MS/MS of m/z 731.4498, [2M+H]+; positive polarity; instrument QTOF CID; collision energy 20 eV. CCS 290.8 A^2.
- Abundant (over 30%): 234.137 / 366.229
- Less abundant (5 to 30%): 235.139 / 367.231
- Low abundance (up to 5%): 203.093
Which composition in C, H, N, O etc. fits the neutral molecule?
C21H27N5O
Which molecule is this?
N,1',3',5'-tetramethyl-N-(2-methyl-1-phenylpropyl)-1H,1'H-[3,4'-bipyrazole]-5-carboxamide
Q: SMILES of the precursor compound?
Cc1nn(C)c(C)c1-c1cc(C(=O)N(C)C(c2ccccc2)C(C)C)[nH]n1
